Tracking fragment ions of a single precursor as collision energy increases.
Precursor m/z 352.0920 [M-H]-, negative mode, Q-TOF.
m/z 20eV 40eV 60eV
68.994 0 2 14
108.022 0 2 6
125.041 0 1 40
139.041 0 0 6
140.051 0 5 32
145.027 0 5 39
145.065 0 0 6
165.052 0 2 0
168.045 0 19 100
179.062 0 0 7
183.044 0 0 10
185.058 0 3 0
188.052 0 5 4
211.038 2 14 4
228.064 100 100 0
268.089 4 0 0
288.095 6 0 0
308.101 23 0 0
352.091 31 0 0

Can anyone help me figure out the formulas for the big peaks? 308.101 C15H13F3N3O-; 228.064 C11H9F3NO-; 211.038 C11H6F3O-; 183.044 C10H6F3-; 145.027 C7H4F3-; 140.051 C10H6N-; 68.994 CF3-. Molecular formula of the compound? C16H14F3N3O3. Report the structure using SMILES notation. O=C(O)Cn1ccc(NC(=O)C2CC2c2ccccc2C(F)(F)F)n1.
